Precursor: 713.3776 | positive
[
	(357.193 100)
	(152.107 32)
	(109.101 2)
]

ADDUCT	[2M+H]+
FORMULA	C19H24N4O3
PRECURSOR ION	C38H49N8O6+
SMILES	Cc1noc(COc2ccc(NC(=O)CC3CC4CCC(C3)N4)cc2)n1
NAME	2-{8-azabicyclo[3.2.1]octan-3-yl}-N-{4-[(3-methyl-1,2,4-oxadiazol-5-yl)methoxy]phenyl}acetamide
INSTRUMENT	Bruker timsTOF Pro 2
COLLISION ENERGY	20/40/60 eV combined
CCS	260.6
